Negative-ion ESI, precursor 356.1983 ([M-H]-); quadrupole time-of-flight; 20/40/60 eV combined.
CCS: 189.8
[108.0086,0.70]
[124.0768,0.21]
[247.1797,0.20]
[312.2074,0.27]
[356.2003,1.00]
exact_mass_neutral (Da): 357.2052
Empirical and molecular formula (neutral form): C20H27N3O3
Interpreted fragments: 312.2074 C19H26N3O-; 247.1797 C15H23N2O-; 124.0768 C7H10NO-; 108.0086 C5H2NO2-
Output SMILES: O=C(NC1CN(C(=O)Cc2ccon2)CC2(CCC2)C1)C1C2CCCC21
